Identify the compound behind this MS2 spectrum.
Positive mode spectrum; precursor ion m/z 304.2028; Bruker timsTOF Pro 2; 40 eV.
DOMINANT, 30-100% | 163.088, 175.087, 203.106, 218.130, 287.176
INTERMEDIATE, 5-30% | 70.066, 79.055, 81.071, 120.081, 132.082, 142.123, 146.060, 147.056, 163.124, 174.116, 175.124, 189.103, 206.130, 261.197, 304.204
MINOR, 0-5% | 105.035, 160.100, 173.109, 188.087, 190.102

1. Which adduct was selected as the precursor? [M+H]+
2. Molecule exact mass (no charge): 303.1947
3. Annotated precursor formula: C17H26N3O2+
4. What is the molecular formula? C17H25N3O2
5. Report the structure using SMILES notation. NC(=O)c1ccc(N2CCN(CC3CCCOC3)CC2)cc1
